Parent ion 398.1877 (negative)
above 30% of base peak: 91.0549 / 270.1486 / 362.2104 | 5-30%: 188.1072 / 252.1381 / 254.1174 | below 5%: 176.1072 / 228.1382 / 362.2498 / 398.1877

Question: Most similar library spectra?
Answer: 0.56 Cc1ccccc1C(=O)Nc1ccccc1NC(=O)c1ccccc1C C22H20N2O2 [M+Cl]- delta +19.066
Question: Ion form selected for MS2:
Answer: [M+Cl]-
Question: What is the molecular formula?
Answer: C24H29NO2
Question: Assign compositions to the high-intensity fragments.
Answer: 362.2104 C24H28NO2-, 270.1486 C17H20NO2-, 254.1174 C16H16NO2-, 252.1381 C17H18NO-, 188.1072 C12H14NO-, 91.0549 C7H7-
Question: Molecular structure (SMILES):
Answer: CC1(C)CC(=O)C2=C(C1)NC1=C(C(=O)CC(C)(C)C1)C2Cc1ccccc1
Question: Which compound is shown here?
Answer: 9-Benzyl-3,3,6,6-tetramethyl-3,4,6,7,9,10-hexahydro-1,8(2H,5H)-acridinedione
Question: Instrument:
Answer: Orbitrap ID-X, MSn scans merged into one pseudo-MS2
Question: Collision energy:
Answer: merged NCE 15/20/40/60
